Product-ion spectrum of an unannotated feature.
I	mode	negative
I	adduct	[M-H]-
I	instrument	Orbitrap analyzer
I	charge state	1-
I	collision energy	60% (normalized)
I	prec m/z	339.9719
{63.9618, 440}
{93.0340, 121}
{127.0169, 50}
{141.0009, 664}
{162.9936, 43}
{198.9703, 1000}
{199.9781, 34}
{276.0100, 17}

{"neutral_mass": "340.9793", "fragments": "198.9703 C7H3Cl2N3-; 162.9936 C7H2ClN3-; 141.0009 C6H5O2S-; 127.0169 C7HN3-; 63.9618 O2S-", "formula": "C13H9Cl2N3O2S", "groups": "aniline nitrogen; sulfonamide; benzene ring; imidazole; aryl chloride", "smiles": "Clc1cc2nc(NS(=O)(=O)c3ccccc3)[nH]c2cc1Cl", "name": "N-(5,6-dichloro-1H-benzimidazol-2-yl)benzenesulfonamide"}
